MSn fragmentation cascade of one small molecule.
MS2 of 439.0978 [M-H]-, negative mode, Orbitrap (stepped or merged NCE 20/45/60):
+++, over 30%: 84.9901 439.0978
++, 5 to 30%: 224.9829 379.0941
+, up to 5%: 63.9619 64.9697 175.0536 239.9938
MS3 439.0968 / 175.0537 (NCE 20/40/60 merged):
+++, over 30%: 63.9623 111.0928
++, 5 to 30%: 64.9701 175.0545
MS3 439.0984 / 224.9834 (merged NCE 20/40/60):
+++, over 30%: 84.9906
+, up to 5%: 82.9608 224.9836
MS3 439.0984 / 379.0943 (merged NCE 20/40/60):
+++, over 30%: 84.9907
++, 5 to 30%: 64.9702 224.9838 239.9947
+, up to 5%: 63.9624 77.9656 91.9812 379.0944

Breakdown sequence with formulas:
C17H22F3N2O4S2-, minus C2H4S gives C15H18F3N2O4S-
Which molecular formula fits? C17H23F3N2O4S2. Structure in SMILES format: O=S(=O)(NCC1(N2CCSCC2)CCOCC1)c1ccccc1OC(F)(F)F.
